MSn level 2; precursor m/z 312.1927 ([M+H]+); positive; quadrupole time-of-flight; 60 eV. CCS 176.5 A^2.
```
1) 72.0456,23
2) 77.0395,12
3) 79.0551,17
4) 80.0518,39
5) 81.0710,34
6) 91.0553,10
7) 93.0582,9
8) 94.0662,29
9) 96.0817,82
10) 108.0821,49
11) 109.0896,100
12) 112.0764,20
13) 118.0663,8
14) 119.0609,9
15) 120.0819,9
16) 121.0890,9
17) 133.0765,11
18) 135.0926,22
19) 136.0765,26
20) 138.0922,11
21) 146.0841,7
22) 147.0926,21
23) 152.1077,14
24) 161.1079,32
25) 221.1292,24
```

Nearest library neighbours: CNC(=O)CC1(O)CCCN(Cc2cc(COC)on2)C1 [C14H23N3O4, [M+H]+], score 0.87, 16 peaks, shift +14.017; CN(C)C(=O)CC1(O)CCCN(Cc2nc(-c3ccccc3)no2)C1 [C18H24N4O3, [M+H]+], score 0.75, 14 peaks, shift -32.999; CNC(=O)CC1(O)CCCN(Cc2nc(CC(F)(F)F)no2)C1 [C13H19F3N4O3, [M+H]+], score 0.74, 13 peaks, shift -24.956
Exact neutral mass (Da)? 311.1845
Write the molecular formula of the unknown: C15H25N3O4
Enter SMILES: COCc1cc(CN2CCCC(O)(CC(=O)N(C)C)C2)no1
